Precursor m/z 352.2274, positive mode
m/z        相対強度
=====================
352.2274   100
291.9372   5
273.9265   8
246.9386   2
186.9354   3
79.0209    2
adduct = [M+Na]+
formula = C17H35NO3Si
smiles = CC=CC(CC(=O)N(C)OC)O[Si](C(C)C)(C(C)C)C(C)C
name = (R,E)-N-Methoxy-N-methyl-3-((triisopropylsilyl)oxy)hex-4-enamide
instrument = Orbitrap ID-X
collision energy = stepped or merged NCE 20/30/60
